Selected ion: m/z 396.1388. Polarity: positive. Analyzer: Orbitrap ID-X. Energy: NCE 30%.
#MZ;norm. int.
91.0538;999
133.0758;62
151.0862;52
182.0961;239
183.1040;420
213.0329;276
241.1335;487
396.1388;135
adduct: [M+H]+
neutral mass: 395.1304
formula: C21H21N3O3S
fragments: 213.0329 C8H9N2O3S+; 182.0961 C13H12N+; 151.0862 C8H11N2O+; 133.0758 C8H9N2+; 91.0538 C7H7+
smiles: O=C1NCCCn2cc(S(=O)(=O)N(Cc3ccccc3)c3ccccc3)cc21
name: N-BENZYL-1-OXO-N-PHENYL-1H,2H,3H,4H,5H-PYRROLO[1,2-A][1,4]DIAZEPINE-8-SULFONAMIDE
